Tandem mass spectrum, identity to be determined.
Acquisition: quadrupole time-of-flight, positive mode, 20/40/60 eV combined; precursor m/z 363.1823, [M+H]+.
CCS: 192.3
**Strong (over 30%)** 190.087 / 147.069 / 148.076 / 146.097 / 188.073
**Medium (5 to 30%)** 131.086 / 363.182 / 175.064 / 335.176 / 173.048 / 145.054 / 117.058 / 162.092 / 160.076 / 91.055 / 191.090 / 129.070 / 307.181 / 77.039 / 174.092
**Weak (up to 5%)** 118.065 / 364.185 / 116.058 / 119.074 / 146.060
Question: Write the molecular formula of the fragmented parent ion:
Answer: C21H23N4O2+
Question: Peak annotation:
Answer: 162.092 C10H12NO+, 148.076 C9H10NO+, 146.097 C10H12N+, 131.086 C10H11+, 117.058 C8H7N+
Question: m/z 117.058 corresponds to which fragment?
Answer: C8H7N+
Question: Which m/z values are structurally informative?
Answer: 91.055 = benzyl/tropylium; 77.039 = phenyl
Question: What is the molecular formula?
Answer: C21H22N4O2
Question: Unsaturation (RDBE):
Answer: 13
Question: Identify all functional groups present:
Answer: amide, methoxy, benzene ring
Question: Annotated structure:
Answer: COc1ccc(-n2nnc(C(=O)N3Cc4ccccc4CC3C)c2C)cc1
Question: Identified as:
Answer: 2-[1-(4-methoxyphenyl)-5-methyl-1H-1,2,3-triazole-4-carbonyl]-3-methyl-1,2,3,4-tetrahydroisoquinoline
